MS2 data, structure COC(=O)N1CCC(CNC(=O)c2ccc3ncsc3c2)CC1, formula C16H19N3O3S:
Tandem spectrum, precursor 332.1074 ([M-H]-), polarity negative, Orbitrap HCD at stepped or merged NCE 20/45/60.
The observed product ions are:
strong (>30%): 134.0062 332.1067 [C16H18N3O3S-]
medium (5-30%): 41.9980 [CNO-] 125.0273 218.0280
weak (<5%): 111.0243 126.0112 188.9890 258.1048
